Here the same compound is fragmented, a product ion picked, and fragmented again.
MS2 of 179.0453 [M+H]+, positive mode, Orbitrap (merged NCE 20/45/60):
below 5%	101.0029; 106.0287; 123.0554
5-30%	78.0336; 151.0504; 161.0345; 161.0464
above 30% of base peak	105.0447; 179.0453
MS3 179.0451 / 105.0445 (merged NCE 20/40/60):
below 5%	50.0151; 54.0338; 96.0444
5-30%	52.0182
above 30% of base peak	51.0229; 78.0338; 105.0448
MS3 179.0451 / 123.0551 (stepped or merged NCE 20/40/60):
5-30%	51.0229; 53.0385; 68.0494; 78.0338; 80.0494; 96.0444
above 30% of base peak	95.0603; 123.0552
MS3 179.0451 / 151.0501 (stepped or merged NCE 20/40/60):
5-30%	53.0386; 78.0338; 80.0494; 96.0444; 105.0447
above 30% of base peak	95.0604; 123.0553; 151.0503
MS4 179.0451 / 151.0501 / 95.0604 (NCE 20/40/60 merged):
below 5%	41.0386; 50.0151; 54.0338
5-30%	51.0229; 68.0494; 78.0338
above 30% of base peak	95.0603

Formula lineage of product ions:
C8H7N2O3+, minus C2H2O3 gives C6H5N2+
C8H7N2O3+, minus C2O2 gives C6H7N2O+
C8H7N2O3+, minus CO gives C7H7N2O2+, minus C2O2 gives C5H7N2+
{"formula": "C8H6N2O3", "smiles": "c1(C(=O)O)cccc2[nH]c(=O)[nH]c12"}
